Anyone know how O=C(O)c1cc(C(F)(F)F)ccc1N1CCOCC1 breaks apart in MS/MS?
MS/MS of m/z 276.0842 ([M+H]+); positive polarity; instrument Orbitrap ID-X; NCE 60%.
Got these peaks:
S, > 30 %	131.0726 [C9H9N+], 143.0727 [C10H9N+], 159.0414, 172.0556, 173.0208 [C8H4F3O+], 180.0619 [C10H8F2N+], 192.0619 [C11H8F2N+], 200.0681 [C10H9F3N+], 212.0684 [C11H9F3N+], 214.0476 [C10H7F3NO+], 228.0635 [C11H9F3NO+]
M, 5–30 %	109.0444, 145.0257 [C7H4F3+], 165.0509, 166.0461 [C9H6F2N+], 172.0369 [C8H5F3N+], 185.0445 [C9H6F3N+], 186.0525 [C9H7F3N+], 200.0319 [C9H5F3NO+], 222.0528 [C12H7F3N+]
